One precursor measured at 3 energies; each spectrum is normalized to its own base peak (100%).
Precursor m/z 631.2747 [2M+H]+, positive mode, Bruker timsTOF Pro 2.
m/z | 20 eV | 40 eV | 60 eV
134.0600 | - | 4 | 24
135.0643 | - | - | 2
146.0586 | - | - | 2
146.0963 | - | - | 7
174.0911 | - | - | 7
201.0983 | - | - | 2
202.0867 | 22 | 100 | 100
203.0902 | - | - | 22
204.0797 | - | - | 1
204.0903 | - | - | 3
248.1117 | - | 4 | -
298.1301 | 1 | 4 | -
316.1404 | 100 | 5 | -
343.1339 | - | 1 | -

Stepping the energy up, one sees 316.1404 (C15H18N5O3+) lose its lead to 202.0867 (C12H12NO2+).
{"fragments": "316.1404 C15H18N5O3+; 202.0867 C12H12NO2+; 134.0600 C8H8NO+", "formula": "C15H17N5O3", "smiles": "CN(C(=O)C1CC1)c1ccccc1C(=O)NCc1n[nH]c(=O)[nH]1"}
